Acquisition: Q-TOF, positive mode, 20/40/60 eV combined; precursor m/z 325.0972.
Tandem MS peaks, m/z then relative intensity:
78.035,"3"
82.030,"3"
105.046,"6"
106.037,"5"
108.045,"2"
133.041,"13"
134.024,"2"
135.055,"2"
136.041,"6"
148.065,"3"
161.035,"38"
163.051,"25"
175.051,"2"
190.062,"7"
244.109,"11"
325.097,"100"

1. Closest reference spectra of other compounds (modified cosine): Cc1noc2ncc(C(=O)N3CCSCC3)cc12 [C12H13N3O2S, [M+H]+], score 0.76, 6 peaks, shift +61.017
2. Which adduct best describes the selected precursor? [M+H]+
3. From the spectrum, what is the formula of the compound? C13H16N4O4S
4. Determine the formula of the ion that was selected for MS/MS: C13H17N4O4S+
5. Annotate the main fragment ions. 244.109 C13H14N3O2+; 190.062 C9H8N3O2+; 163.051 C8H7N2O2+; 161.035 C8H5N2O2+; 133.041 C7H5N2O+
6. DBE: 8
7. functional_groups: amide, sulfonamide, pyridine, piperidine
8. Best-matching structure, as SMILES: Cc1noc2ncc(C(=O)N3CCCC(S(N)(=O)=O)C3)cc12
